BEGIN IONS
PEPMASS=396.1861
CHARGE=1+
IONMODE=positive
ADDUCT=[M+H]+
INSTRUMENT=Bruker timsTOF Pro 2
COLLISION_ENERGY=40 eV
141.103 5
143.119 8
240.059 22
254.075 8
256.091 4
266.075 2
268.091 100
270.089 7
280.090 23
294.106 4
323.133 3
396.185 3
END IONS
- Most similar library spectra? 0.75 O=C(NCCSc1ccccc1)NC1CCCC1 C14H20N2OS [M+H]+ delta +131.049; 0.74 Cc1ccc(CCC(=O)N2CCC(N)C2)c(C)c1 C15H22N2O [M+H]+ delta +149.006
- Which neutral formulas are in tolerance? C22H31Cl2NO (+1.4 ppm), C21H31ClNO2P (+1.8 ppm), C21H25N5OS (+2.1 ppm); 85 CHNOPSFCl formulas within 10 ppm
- Neutral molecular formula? C21H25N5OS
- Annotate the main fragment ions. 294.106 C17H16N3S+; 280.090 C16H14N3S+; 268.091 C15H14N3S+; 256.091 C14H14N3S+; 254.075 C14H12N3S+; 240.059 C13H10N3S+; 143.119 C7H15N2O+; 141.103 C7H13N2O+
- Precursor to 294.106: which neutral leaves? C4H10N2O
- Report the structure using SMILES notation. CCNC(=O)CN1CCCN(c2ncnc3sc(-c4ccccc4)cc23)CC1
